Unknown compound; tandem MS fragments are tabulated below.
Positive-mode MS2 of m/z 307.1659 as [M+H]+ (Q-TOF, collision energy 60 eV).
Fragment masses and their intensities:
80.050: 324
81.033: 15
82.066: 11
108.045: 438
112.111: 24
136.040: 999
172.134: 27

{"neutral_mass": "306.1580", "precursor_ion": "C16H23N2O4+", "fragments": "136.040 C7H6NO2+; 108.045 C6H6NO+; 80.050 C5H6N+", "formula": "C16H22N2O4", "rdbe": "7", "groups": "ester; amide; pyridine; long alkyl chain", "smiles": "C1CCCCCCN1C(=O)COC(=O)c1ccc(C)[nH]c1=O"}
